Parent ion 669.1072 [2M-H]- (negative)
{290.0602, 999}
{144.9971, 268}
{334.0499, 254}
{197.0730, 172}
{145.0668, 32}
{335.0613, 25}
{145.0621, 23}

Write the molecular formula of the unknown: C14H13N3O5S. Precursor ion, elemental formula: C28H25N6O10S2-. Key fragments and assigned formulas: 290.0602 C13H12N3O3S-; 144.9971 C5H5O3S-. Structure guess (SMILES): CNc1ccc(C#N)cc1NS(=O)(=O)c1cc(C(=O)O)oc1C. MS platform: Bruker timsTOF Pro 2. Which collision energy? 40 eV. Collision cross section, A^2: 244.8.
